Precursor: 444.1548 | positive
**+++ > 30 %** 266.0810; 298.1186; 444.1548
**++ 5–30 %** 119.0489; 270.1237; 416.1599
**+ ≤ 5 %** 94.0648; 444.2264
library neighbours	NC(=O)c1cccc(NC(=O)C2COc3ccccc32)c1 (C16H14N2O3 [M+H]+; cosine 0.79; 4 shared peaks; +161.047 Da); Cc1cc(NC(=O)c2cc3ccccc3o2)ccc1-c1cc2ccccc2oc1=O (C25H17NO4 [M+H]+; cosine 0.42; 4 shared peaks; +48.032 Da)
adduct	[M+H]+
candidate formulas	C25H21N3O5 (-1.3 ppm), C16H23FN7O5P (-1.6 ppm), C18H26FN5O3S2 (+3.2 ppm); 109 CHNOPSFCl formulas within 5 ppm
formula	C25H21N3O5
fragments	416.1599 C24H22N3O4+, 298.1186 C16H16N3O3+, 270.1237 C15H16N3O2+, 266.0810 C16H12NO3+, 119.0489 C8H7O+
neutral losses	CO (carbon monoxide) to 416.1599
smiles	CC1Oc2ccc(NC(=O)c3cccc(NC(=O)C4Cc5ccccc5O4)c3)cc2NC1=O
instrument	Orbitrap ID-X
collision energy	20% (normalized)
